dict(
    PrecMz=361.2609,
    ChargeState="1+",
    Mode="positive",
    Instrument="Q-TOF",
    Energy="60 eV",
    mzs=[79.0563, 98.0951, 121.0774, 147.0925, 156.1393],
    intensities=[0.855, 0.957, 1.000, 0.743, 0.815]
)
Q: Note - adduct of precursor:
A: [M+H]+
Q: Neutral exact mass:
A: 360.2525
Q: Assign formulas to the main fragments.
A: 156.1393 C9H18NO+; 147.0925 C9H11N2+; 121.0774 C7H9N2+; 98.0951 C6H12N+
Q: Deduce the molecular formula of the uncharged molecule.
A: C20H32N4O2
Q: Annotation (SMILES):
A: CC(O)CN1CCC(CN(C)C(=O)c2cc(N3CCCC3)ccn2)CC1
